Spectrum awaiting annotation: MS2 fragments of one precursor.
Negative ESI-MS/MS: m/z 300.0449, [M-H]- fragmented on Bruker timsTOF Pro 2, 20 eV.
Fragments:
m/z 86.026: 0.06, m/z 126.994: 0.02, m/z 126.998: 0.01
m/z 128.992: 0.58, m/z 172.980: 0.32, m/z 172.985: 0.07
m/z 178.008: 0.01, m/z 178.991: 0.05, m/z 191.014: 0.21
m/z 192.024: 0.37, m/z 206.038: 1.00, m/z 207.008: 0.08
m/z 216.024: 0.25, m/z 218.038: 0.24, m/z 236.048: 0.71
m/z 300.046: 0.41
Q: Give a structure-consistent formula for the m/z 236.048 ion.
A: C12H11ClNO2-
Q: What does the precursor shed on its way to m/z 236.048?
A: CHFO2
Q: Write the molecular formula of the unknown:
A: C13H13ClFNO4
Q: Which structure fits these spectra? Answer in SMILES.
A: O=C(O)CC1CN(C(=O)c2cc(Cl)ccc2F)CCO1
